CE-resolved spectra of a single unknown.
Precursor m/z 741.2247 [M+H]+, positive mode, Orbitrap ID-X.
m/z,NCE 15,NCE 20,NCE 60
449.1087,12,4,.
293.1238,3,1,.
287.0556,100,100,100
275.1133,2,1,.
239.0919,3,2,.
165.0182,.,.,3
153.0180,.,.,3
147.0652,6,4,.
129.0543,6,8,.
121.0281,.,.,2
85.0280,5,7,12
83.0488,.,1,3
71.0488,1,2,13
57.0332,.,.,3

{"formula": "C33H40O19", "class": "Flavonoids / Flavonoid glycosides", "np_class": "Shikimates and Phenylpropanoids > Flavonoids", "smiles": "CC1OC(OCC2OC(Oc3c(-c4ccc(O)cc4)oc4cc(O)cc(O)c4c3=O)C(OC3OC(C)C(O)C(O)C3O)C(O)C2O)C(O)C(O)C1O", "name": "Clitorin", "reported_from": "Lysimachia nummularia, Lysimachia fortunei, among others"}
